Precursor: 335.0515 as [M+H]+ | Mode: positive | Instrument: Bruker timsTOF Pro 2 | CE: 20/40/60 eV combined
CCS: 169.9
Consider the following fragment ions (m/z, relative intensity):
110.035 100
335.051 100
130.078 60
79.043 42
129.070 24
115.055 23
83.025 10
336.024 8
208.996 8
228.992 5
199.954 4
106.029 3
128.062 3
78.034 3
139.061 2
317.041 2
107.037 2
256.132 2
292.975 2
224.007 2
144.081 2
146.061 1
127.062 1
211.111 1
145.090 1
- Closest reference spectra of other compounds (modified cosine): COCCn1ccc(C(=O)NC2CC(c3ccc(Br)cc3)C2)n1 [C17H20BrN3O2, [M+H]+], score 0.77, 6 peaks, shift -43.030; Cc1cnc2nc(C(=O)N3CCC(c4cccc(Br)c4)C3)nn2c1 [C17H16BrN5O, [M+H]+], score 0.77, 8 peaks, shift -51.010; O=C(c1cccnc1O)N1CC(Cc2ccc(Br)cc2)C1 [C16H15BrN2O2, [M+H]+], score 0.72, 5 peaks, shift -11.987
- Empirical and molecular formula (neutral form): C14H15BrN4O
- MS2 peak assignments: 208.996 C10H10Br+, 130.078 C10H10+, 129.070 C10H9+, 128.062 C10H8+, 115.055 C9H7+, 110.035 C4H4N3O+
- Connectivity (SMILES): Cc1cc2c(cc1Br)CN(C(=O)c1ncn(C)n1)CC2
- Compound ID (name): 7-bromo-6-methyl-2-(1-methyl-1H-1,2,4-triazole-3-carbonyl)-1,2,3,4-tetrahydroisoquinoline
